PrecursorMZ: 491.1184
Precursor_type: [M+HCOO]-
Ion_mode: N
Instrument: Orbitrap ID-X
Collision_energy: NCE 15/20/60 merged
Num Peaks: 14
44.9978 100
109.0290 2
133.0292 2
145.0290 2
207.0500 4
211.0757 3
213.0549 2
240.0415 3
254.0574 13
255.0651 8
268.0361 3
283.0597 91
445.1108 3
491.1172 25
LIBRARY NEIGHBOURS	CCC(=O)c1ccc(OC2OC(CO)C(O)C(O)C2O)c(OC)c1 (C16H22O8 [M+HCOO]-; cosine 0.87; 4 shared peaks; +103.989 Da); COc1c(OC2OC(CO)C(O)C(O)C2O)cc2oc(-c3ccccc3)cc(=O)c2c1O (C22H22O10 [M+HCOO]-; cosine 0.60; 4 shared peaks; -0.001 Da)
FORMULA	C22H22O10
CLASS	Phenylpropanoids and polyketides > Isoflavonoids > Furanoisoflavonoids
GROUPS	alcohol, glycoside, benzene ring
NAME	Trifolirhizin
SMILES	OCC1OC(Oc2ccc3c(c2)OCC2c4cc5c(cc4OC32)OCO5)C(O)C(O)C1O
REPORTED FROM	Sophora flavescens, Trifolium pratense and others
